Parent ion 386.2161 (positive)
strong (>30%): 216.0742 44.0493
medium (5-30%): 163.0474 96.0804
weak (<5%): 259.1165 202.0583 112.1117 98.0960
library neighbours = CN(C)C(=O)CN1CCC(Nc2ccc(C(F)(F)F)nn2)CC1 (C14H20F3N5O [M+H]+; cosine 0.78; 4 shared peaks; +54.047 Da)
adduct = [M+H]+
formula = C18H26F3N5O
smiles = N(c1cc(C(F)(F)F)ncn1)C1CCN(CC(=O)N2CCCCCC2)CC1
instrument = Orbitrap ID-X
collision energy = NCE 60
